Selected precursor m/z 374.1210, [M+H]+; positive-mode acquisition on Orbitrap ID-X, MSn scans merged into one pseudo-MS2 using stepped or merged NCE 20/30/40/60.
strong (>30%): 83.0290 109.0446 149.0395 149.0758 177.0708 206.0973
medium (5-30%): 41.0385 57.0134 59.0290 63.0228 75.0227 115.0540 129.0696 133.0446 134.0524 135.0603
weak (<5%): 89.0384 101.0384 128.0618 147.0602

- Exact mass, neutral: 373.1148
- Which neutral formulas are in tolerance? C14H21FN5O2PS (-0.1 ppm), C15H27Cl2FNO2P (-0.9 ppm), C10H18F3N7O3S (-1.8 ppm), C18H22F3NS2 (-2.3 ppm), C20H20FNO3S (-2.9 ppm); 54 CHNOPSFCl formulas within 5 ppm
- What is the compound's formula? C20H20FNO3S
- Fragment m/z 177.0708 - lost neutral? C9H11NO2S
- Any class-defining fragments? 109.0446 = fluorobenzyl
- Which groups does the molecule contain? ester; ketone; tertiary amine; benzene ring; thiophene; aryl fluoride
- Identify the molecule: Prasugrel
- Can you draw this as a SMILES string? CC(=O)Oc1cc2c(s1)CCN(C(C(=O)C1CC1)c1ccccc1F)C2
